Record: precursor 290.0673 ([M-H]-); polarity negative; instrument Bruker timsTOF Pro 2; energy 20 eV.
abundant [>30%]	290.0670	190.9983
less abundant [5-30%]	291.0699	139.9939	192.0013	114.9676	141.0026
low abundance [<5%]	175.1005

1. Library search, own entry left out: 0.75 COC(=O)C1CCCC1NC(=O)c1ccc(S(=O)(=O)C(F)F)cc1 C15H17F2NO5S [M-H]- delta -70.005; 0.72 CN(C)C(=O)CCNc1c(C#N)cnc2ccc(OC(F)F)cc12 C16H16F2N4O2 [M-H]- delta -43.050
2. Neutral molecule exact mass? 291.0741
3. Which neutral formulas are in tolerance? C12H15F2NO3S (+1.7 ppm), C15H17NOS2 (-2.0 ppm), C8H14N5O5P (+4.5 ppm), C12H10FN5O3 (-7.5 ppm), C14H14ClN3O2 (-9.9 ppm); 41 CHNOPSFCl formulas within 10 ppm
4. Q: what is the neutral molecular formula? C12H15F2NO3S
5. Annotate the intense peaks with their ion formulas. 190.9983 C7H5F2O2S-, 139.9939 C6H4O2S-, 114.9676 CHF2O2S-
6. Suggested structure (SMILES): CC(C)(C)NC(=O)c1ccc(S(=O)(=O)C(F)F)cc1
